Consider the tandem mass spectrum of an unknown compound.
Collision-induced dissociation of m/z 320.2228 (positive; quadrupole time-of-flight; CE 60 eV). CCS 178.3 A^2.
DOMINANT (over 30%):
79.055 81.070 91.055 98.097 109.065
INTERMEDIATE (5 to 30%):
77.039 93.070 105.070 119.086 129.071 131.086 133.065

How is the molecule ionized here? [M+H]+
Which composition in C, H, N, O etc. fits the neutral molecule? C19H29NO3
Groups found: amide; alcohol; piperidine; furan
Identify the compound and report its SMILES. CCc1ccc(C2CC(C)CCN2C(=O)CC2(O)CCCC2)o1
